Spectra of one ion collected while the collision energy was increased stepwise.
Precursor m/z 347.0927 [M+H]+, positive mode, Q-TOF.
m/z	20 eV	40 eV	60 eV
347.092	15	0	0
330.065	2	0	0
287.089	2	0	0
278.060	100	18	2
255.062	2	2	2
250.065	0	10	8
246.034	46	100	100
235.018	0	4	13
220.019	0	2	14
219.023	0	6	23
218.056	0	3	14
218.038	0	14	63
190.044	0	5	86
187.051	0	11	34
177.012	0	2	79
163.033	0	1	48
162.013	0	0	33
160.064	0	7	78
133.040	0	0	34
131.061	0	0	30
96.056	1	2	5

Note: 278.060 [C12H12N3O3S+] is the top peak at low CE, replaced by 246.034 [C11H8N3O2S+] once the energy is high.
1. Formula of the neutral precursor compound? C14H14N6O3S
2. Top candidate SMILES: COC(=O)c1cc(C)nc2nc(SCCn3cncn3)[nH]c(=O)c12
3. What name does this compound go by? methyl 7-methyl-4-oxo-2-{[2-(1H-1,2,4-triazol-1-yl)ethyl]sulfanyl}-3H,4H-pyrido[2,3-d]pyrimidine-5-carboxylate
